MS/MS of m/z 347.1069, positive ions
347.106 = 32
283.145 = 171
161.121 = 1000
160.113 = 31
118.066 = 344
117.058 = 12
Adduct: [M+H]+
Candidate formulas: C17H16ClFN4O (-0.1 ppm), C17H18N2O4S (+2.6 ppm), C14H22ClF3O2S (+4.4 ppm); 95 CHNOPSFCl formulas within 10 ppm
Neutral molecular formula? C17H18N2O4S
What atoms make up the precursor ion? C17H19N2O4S+
Determine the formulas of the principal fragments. 161.121 C11H15N+, 160.113 C11H14N+, 118.066 C8H8N+
Neutral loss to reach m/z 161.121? C6H4NO4S
Number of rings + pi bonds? 10
Any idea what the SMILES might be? CC(C)C1CN(S(=O)(=O)c2cc(C(=O)O)ccn2)c2ccccc21
Instrument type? Bruker timsTOF Pro 2
Collision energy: 20 eV
Collision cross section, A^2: 176.8
